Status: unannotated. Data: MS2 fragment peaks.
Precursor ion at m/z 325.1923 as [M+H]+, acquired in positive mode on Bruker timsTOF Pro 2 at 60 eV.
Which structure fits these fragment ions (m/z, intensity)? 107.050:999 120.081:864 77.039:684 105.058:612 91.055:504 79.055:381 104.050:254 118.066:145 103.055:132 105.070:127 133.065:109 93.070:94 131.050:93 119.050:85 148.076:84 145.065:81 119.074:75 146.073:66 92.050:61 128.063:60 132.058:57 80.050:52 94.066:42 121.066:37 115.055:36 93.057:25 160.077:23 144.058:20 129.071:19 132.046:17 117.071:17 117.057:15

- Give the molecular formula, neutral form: C20H24N2O2
- What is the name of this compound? 4-{1-[3-(dimethylamino)benzoyl]piperidin-4-yl}phenol
- Which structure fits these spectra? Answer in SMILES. CN(C)c1cccc(C(=O)N2CCC(c3ccc(O)cc3)CC2)c1
